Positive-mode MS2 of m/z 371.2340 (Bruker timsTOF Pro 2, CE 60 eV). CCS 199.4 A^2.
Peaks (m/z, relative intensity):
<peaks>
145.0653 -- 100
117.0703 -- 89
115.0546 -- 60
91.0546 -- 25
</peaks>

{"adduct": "[M+H]+", "candidate_formulas": "C22H30N2O3 (+2.9 ppm), C20H27FN6 (-3.8 ppm), C12H28F2N8O3 (+4.0 ppm), C18H34F3O2P (+5.1 ppm), C22H33ClF2 (+7.7 ppm); 43 CHNOPSFCl formulas within 10 ppm", "formula": "C22H30N2O3", "rdbe": "9", "smiles": "CC1CN(C(=O)C2CCN(C(=O)c3ccc4c(c3)CCC4)CC2)CC(C)O1"}
